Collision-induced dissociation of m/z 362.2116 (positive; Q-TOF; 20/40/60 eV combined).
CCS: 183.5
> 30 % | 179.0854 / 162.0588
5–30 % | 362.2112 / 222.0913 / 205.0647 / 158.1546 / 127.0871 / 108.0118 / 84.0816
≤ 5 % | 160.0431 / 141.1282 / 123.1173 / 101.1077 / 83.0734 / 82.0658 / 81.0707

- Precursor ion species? [M+H]+
- Propose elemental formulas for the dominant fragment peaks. 162.0588 C6H12NO2S+, 158.1546 C9H20NO+, 127.0871 C6H11N2O+, 108.0118 C2H6NO2S+, 84.0816 C5H10N+
- Top-ranked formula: C16H31N3O4S
- RDBE: 3
- Contained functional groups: sulfonamide; urea; pyrrolidine
- Give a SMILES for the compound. C(C)(C)CC1CC(NC(=O)NCC2CCN(S(C)(=O)=O)C2)CCO1
